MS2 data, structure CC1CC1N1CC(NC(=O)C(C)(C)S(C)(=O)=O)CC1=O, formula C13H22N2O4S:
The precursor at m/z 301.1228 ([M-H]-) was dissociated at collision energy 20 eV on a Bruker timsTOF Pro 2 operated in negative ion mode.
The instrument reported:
strong (>30%): 121.0297 [C7H5O2-] 121.0332 [C4H9O2S-]
medium (5-30%): 78.9849 [CH3O2S-] 301.1228 [C13H21N2O4S-]
Ion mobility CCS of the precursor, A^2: 192.1
